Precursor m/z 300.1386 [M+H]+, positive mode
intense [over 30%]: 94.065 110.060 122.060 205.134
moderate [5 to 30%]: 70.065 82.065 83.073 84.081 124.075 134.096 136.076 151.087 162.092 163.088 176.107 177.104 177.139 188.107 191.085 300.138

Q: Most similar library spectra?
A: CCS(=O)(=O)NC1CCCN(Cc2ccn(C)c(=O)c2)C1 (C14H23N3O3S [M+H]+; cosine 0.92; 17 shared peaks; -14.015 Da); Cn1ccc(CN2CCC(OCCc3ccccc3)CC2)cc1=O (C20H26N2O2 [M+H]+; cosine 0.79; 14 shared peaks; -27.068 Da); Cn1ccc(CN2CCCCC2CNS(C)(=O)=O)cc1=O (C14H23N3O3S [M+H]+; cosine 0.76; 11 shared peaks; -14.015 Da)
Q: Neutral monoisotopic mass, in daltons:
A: 299.1304
Q: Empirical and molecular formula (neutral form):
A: C13H21N3O3S
Q: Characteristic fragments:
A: 84.081 = tetrahydropyridinium (piperidine type)
Q: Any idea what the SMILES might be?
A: Cn1ccc(CN2CCCC(NS(C)(=O)=O)C2)cc1=O
Q: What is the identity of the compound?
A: N-{1-[(1-methyl-2-oxo-1,2-dihydropyridin-4-yl)methyl]piperidin-3-yl}methanesulfonamide
Q: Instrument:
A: Bruker timsTOF Pro 2
Q: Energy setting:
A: 40 eV
Q: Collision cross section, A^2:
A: 161.1
